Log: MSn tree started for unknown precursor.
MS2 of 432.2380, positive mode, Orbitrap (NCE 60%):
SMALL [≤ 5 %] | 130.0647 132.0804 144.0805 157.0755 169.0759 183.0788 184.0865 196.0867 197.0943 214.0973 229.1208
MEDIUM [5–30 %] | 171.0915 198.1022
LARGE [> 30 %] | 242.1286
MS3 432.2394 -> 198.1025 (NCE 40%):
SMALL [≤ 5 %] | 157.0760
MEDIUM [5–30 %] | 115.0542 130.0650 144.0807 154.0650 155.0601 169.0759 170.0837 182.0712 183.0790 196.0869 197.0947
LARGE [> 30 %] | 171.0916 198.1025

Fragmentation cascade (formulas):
C25H30N5O2+ -(C13H18N2O2)-> C12H12N3+
{"adduct": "[M+H]+", "formula": "C25H29N5O2", "smiles": "O=C(Cn1cc(-c2ccccc2)c(N2CCOCC2)n1)N1CCN(c2ccccc2)CC1"}
